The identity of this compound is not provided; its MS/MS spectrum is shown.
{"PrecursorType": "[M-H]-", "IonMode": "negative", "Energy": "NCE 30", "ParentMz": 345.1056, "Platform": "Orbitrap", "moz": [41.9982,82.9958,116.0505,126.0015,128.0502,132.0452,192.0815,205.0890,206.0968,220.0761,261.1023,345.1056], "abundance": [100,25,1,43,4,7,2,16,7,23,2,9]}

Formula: C21H18N2OS. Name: N-[2-(1H-indol-3-yl)-2-phenylethyl]thiophene-2-carboxamide. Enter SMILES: O=C(NCC(c1ccccc1)c1c[nH]c2ccccc12)c1cccs1.
